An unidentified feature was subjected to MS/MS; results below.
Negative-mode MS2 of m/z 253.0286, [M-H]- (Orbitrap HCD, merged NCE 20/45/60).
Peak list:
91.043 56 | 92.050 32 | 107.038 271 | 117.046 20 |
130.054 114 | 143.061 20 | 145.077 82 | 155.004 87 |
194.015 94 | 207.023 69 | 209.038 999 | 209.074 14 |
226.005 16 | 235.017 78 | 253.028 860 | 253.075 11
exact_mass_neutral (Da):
254.0361
Determine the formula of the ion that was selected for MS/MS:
C10H9N2O4S-
Which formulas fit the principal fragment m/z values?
209.038 C9H9N2O2S-, 194.015 C8H6N2O2S-, 155.004 C6H5NO2S-, 145.077 C9H9N2-, 130.054 C8H6N2-
Write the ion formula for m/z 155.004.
C6H5NO2S-
Which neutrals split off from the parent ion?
CO2 (carbon dioxide) to 209.038
Candidate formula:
C10H10N2O4S
How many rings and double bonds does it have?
7
Functional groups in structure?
carboxylic acid, aniline nitrogen, sulfonamide, benzene ring
SMILES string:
C(CC(=O)O)C1=NS(=O)(=O)c2ccccc2N1
